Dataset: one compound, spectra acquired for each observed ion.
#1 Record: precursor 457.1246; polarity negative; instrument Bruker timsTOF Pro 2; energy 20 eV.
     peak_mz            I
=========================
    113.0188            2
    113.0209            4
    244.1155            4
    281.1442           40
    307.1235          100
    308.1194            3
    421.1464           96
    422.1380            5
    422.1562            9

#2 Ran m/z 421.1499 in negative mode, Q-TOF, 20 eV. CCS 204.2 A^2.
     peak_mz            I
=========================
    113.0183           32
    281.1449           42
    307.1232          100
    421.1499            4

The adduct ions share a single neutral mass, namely 422.1552 from 457.1246 as [M+Cl]-; 422.1572 from 421.1499 as [M-H]-.
{"formula": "C18H26N6O2S2", "fragments": "from the [M-H]- precursor, 307.1232 C14H19N4O2S-, 281.1449 C13H21N4OS-, 113.0183 C4H5N2S-", "smiles": "Cc1cnc(NC(=O)NCC2CCCC(CNC(=O)Nc3ncc(C)s3)C2)s1"}
